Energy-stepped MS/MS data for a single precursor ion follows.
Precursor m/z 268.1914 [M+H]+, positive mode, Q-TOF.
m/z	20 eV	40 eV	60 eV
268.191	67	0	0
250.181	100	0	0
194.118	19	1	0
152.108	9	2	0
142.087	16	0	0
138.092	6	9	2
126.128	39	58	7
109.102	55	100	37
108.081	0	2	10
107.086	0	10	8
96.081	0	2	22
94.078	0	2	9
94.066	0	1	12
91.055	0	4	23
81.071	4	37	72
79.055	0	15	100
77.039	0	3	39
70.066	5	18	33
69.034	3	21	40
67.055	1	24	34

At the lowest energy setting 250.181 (C15H24NO2+) is the base peak; at the highest, 79.055 (C6H7+) is.
Question: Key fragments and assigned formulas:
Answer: 250.181 C15H24NO2+; 194.118 C11H16NO2+; 142.087 C7H12NO2+; 126.128 C8H16N+; 109.102 C8H13+; 108.081 C7H10N+; 107.086 C8H11+; 96.081 C6H10N+
Question: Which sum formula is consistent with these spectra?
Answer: C15H25NO3
Question: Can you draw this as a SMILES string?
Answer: C=CC1OCCC1C(=O)NC1CC(C)(C)OC1(C)C
